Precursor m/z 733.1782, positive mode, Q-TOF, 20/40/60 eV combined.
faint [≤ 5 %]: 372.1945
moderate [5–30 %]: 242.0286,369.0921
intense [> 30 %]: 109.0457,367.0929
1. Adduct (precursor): [2M+H]+
2. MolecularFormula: C17H16F2N2O3S
3. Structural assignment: O=C(NCc1ccc(F)cc1)c1ccc(F)c(S(=O)(=O)N2CCC2)c1
